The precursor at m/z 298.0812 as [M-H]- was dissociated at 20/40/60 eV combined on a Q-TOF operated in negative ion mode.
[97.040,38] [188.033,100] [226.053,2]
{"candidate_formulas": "C13H12F3N3O2 (+1.1 ppm), C18H15ClFN (+2.6 ppm), C10H22ClN3OS2 (-2.7 ppm), C13H15F2N3OS (-6.4 ppm), C15H19ClFNS (-8.7 ppm); 38 CHNOPSFCl formulas within 10 ppm", "formula": "C13H12F3N3O2", "fragments": "188.033 C8H5F3NO-; 97.040 C4H5N2O-", "groups": "amide; benzene ring; aryl fluoride", "smiles": "Cc1noc(CCNC(=O)c2ccc(C(F)F)c(F)c2)n1"}
